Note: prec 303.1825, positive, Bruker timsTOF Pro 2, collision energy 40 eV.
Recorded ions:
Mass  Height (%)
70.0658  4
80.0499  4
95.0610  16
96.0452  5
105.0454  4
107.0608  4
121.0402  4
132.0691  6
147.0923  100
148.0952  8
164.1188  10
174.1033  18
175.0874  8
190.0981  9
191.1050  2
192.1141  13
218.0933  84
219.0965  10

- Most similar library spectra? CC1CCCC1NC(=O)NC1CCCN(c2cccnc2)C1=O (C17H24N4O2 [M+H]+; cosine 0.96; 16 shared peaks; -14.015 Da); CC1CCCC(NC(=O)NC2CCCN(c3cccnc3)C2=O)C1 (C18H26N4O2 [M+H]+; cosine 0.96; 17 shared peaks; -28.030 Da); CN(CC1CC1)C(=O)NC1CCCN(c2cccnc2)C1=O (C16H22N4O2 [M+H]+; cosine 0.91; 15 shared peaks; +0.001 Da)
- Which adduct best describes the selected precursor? [M+H]+
- Candidate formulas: C13H23FN4O3 (-0.6 ppm), C16H22N4O2 (+3.1 ppm), C16H30OS2 (+4.7 ppm), C13H23F5N2 (-9.7 ppm); 17 CHNOPSFCl formulas within 10 ppm
- Molecular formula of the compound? C16H22N4O2
- What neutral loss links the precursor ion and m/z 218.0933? C5H11N
- Which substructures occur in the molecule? lactam; urea; pyridine
- Structural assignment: O=C(NCCC1CC1)NC1CCCN(c2cccnc2)C1=O
